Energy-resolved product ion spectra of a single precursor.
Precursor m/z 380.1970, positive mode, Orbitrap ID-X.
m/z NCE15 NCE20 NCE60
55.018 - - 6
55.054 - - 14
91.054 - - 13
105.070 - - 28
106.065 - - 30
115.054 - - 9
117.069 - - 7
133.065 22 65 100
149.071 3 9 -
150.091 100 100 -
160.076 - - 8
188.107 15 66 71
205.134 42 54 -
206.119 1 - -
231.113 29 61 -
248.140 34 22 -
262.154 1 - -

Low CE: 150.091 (C9H12NO+) most intense. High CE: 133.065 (C9H9O+) most intense.
{"adduct": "[M+H]+", "fragments": "248.140 C13H18N3O2+, 231.113 C13H15N2O2+, 205.134 C12H17N2O+, 188.107 C12H14NO+, 150.091 C9H12NO+, 133.065 C9H9O+, 106.065 C7H8N+, 105.070 C8H9+", "formula": "C22H25N3O3", "smiles": "O=C(NCc1cccc(NC(=O)C2CCC2)c1)NC1c2ccccc2CC1O"}
